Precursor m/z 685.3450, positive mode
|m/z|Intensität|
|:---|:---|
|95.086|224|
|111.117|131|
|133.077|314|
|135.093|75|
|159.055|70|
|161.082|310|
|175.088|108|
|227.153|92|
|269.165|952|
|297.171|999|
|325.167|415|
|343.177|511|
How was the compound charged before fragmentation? [2M+H]+
Give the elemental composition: C18H22N4O3
Identify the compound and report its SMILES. O=C(CC1(C(=O)O)CCCCCC1)Nc1cccc(-n2ccnn2)c1
Compound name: 1-({[3-(1H-1,2,3-triazol-1-yl)phenyl]carbamoyl}methyl)cycloheptane-1-carboxylic acid
MS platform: Bruker timsTOF Pro 2
Collision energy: 60 eV
Collision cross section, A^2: 257.9
